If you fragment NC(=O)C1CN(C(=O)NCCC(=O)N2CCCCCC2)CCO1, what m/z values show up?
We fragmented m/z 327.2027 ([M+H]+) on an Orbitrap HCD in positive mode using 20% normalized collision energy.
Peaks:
Mass: 131.0813 197.1284 228.0979 327.2022
RelativeIntensity: 100 77 8 20
label: [C5H11N2O2+] [C10H17N2O2+] [C9H14N3O4+] [C15H27N4O4+]
